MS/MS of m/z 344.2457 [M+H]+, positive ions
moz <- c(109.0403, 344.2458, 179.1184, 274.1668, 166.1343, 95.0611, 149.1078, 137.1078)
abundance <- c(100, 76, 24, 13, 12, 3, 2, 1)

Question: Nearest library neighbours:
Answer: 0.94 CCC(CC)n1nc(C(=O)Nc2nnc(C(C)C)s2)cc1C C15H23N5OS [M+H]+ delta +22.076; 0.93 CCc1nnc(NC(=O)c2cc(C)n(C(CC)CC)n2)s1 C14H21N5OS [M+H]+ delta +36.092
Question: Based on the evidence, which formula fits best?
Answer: C19H29N5O
Question: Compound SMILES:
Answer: CCC(CC)n1nc(C(=O)N2CCC(Cc3cnn(C)c3)C2)cc1C
Question: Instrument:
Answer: Bruker timsTOF Pro 2
Question: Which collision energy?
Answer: 20/40/60 eV combined
